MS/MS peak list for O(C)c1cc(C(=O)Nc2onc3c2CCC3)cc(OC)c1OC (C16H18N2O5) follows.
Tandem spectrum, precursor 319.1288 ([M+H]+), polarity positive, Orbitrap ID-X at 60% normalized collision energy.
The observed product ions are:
strong (>30%): 79.054 81.033 124.052 [C7H8O2+] 139.075 [C8H11O2+] 152.047 [C8H8O3+] 195.065 [C10H11O4+]
medium (5-30%): 95.049 96.057
